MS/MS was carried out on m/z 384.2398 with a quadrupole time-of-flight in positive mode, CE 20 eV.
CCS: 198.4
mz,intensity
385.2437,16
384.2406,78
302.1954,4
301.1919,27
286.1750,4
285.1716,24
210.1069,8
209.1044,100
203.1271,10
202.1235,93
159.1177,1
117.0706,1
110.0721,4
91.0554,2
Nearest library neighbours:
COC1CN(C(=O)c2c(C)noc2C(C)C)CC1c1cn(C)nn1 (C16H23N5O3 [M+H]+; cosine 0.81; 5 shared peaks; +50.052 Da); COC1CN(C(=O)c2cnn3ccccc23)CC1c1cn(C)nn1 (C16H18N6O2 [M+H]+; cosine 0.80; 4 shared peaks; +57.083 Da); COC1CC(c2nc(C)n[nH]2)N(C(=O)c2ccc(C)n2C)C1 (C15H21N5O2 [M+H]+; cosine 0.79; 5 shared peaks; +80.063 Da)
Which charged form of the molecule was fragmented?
[M+H]+
Anyone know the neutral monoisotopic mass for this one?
383.2321
What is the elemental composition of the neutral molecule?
C21H29N5O2
Determine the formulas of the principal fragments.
301.1919 C18H25N2O2+, 209.1044 C9H13N4O2+, 202.1235 C13H16NO+
Substructures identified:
methoxy; urea; benzene ring; piperidine; pyrrolidine
Structure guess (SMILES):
COC1CC(c2nncn2C)N(C(=O)N2CCC(Cc3ccccc3)CC2)C1
